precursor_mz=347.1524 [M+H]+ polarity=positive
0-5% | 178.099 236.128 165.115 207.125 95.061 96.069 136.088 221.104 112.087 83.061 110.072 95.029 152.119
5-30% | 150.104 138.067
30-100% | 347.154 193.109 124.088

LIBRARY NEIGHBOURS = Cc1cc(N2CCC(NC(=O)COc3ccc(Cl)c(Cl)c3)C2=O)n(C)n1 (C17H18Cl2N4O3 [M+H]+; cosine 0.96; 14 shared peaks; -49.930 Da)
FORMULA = C17H19FN4O3
PRECURSOR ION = C17H20FN4O3+
RDBE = 10
SMILES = Cc1cc(N2CCC(NC(=O)COc3ccc(F)cc3)C2=O)n(C)n1
INSTRUMENT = Bruker timsTOF Pro 2
COLLISION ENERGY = stepped 20/40/60 eV
CCS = 188.4
